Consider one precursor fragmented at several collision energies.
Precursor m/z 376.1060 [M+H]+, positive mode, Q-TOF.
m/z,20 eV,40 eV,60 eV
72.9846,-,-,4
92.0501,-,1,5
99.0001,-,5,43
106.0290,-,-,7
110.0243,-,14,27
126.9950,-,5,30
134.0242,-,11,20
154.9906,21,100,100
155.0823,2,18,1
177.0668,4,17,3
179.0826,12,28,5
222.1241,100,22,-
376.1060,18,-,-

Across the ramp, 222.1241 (C11H16N3O2+) is the base peak at the low end and 154.9906 (C7H4ClO2+) at the high end.
Q: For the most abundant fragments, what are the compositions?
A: 222.1241 C11H16N3O2+; 155.0823 C7H11N2O2+; 154.9906 C7H4ClO2+; 134.0242 C7H4NO2+; 126.9950 C6H4ClO+; 110.0243 C5H4NO2+; 99.0001 C5H4Cl+
Q: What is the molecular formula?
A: C18H18ClN3O4
Q: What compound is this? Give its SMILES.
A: O=C(c1ccc(O)c(Cl)c1)N1CC2CC1C2c1ocnc1C(=O)N(C)C
